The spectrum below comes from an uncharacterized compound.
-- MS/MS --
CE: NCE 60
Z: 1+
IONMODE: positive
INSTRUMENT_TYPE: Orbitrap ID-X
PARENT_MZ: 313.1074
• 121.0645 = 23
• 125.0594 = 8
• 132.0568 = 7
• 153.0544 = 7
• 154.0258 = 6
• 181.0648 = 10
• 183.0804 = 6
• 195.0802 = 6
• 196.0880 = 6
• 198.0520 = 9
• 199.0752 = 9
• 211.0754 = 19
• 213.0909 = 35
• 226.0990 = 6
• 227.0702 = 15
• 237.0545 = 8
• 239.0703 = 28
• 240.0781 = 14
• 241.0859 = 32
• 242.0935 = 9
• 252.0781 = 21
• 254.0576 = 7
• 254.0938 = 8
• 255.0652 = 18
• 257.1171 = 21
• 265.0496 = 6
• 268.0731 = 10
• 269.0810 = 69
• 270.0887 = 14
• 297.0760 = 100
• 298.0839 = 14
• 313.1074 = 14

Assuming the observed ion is [M+H]+, M is 313.1074 - 1.0073 = 312.1001 Da.
Even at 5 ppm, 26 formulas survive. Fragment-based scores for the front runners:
C9H18FN4O5P +0.8 ppm, 99%
C11H16N6O3S -1.1 ppm, 94%
C18H16O5 +1.1 ppm, 99%
C16H18F2O2S +1.8 ppm, 94%
C8H14F2N6O5 +2.4 ppm, 99%
Tied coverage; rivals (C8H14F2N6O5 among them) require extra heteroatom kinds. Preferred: C18H16O5, +1.1 ppm, RDBE 11.
Working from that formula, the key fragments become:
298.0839 C17H14O5+, loss of a methyl radical (CH3)
297.0760 C17H13O5+, loss of CH4
270.0887 C16H14O4+, loss of C2H3O
269.0810 C16H13O4+, loss of C2H4O
255.0652 C15H11O4+, loss of C3H6O
252.0781 C16H12O3+, loss of C2H5O2
241.0859 C15H13O3+, loss of C3H4O2
240.0781 C15H12O3+, loss of C3H5O2
239.0703 C15H11O3+, loss of C3H6O2
The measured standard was 4',6,7-Trimethoxyisoflavone (C18H16O5), SMILES COc1ccc(-c2coc3cc(OC)c(OC)cc3c2=O)cc1.
Pathway, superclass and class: Shikimates and Phenylpropanoids > Isoflavonoids
